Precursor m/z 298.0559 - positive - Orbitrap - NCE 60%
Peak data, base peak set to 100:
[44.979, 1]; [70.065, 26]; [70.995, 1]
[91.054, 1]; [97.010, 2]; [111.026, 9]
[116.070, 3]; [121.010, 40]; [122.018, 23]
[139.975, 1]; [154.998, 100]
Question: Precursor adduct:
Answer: [M+H]+
Question: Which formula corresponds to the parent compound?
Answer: C13H15NO3S2
Question: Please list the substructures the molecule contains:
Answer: carboxylic acid; amide; thioether; pyrrolidine; thiophene
Question: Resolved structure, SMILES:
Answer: O=C(O)C1CCCN1C(=O)C1SCCc2sccc21
